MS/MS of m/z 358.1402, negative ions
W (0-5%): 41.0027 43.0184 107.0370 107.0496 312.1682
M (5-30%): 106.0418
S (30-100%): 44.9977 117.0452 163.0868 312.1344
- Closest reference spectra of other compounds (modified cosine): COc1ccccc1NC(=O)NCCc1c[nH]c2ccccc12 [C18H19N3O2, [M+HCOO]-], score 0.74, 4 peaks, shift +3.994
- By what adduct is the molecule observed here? [M+HCOO]-
- What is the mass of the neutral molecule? 313.1426
- Which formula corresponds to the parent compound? C17H19N3O3
- Fragment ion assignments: 312.1344 C17H18N3O3-; 163.0868 C9H11N2O-; 117.0452 C7H5N2-; 107.0370 C6H5NO-
- What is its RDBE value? 10
- Candidate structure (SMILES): CCOc1ccccc1C=NNC(=O)Nc1ccc(OC)cc1
- Name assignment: (2E)-2-(2-ethoxybenzylidene)-N-(4-methoxyphenyl)hydrazinecarboxamide
- Instrument: Orbitrap ID-X
- Energy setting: stepped or merged NCE 15/20/60
